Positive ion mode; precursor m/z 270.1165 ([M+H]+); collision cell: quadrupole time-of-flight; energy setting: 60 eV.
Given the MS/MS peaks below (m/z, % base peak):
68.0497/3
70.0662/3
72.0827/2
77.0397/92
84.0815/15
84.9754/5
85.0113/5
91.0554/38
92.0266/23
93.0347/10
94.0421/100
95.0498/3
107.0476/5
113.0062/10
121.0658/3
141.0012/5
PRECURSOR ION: C13H20NO3S+
DIAGNOSTIC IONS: 77.0397 = phenyl
FORMULA: C13H19NO3S
GROUPS: sulfonamide, benzene ring
SMILES: CCOc1cccc(S(=O)(=O)NC2CC2CC)c1
